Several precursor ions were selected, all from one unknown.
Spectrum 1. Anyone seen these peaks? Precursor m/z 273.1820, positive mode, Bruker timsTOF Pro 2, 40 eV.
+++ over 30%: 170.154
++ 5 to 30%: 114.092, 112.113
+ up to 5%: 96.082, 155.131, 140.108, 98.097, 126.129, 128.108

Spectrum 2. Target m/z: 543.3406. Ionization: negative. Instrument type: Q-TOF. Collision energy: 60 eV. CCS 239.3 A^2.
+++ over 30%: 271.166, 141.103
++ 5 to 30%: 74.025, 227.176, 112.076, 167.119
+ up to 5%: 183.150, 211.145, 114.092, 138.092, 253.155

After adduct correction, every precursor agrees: 272.1747 from 273.1820 as [M+H]+, 272.1739 from 543.3406 as [2M-H]-.
1. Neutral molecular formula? C13H24N2O4
2. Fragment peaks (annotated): from the [2M-H]- precursor, 271.166 C13H23N2O4-; 227.176 C12H23N2O2-; 141.103 C7H13N2O-; 112.076 C6H10NO-; 74.025 C2H4NO2-
3. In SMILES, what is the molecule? CC1CN(C(C(=O)NCC(=O)O)C(C)C)CC(C)O1
